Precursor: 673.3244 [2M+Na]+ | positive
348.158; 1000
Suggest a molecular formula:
C20H23NO3
The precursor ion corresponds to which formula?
C40H46N2NaO6+
Annotate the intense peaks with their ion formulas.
348.158 C20H23NNaO3+
MS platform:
Bruker timsTOF Pro 2
Collision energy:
stepped 20/40/60 eV
Collision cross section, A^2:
250.5
